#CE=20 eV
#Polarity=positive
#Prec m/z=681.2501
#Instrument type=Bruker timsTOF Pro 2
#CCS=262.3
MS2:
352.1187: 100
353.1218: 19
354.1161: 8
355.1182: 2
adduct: [2M+Na]+
formula: C15H23NO5S
